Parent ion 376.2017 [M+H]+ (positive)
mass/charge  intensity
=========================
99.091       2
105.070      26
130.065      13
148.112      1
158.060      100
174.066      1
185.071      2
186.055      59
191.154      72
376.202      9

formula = C23H25N3O2
groups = amide; tertiary amine; benzene ring; pyridine; piperazine
smiles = O=C(Cc1cc2ccccc2[nH]c1=O)N1CCN(CCc2ccccc2)CC1
instrument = Orbitrap ID-X
collision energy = NCE 20/30/60 merged
